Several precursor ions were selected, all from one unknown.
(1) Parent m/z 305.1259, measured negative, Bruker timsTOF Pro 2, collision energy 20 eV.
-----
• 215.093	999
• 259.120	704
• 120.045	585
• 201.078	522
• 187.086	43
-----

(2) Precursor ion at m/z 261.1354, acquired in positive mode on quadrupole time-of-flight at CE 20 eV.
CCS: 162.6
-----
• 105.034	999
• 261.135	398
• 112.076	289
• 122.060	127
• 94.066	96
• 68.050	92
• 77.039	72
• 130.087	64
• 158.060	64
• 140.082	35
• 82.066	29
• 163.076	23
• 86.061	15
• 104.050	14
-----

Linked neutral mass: 260.1277 from 305.1259 as [M+HCOO]-, 260.1281 from 261.1354 as [M+H]+
Formula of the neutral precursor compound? C13H16N4O2
Note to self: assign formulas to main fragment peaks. from the [M+HCOO]- precursor, 259.120 C13H15N4O2-; 215.093 C11H11N4O-; 201.078 C10H9N4O-; 120.045 C7H6NO-
SMILES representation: c1ccccc1C(=O)NCc1cn(CC(C)O)nn1
